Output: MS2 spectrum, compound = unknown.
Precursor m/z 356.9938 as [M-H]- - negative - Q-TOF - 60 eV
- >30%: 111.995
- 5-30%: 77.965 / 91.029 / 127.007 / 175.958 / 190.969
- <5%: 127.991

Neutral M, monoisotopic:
358.0002
What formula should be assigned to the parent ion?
C11H9ClF3N2O4S-
Main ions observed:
190.969 C5H4ClN2O2S-, 111.995 C5H3ClN-, 77.965 NO2S-
Proposed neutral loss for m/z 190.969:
C6H5F3O2
Give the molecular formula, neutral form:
C11H10ClF3N2O4S
Number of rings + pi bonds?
6
Annotation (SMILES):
c1ncc(S(=O)(=O)N2CC(C(=O)O)C(C(F)(F)F)C2)cc1Cl
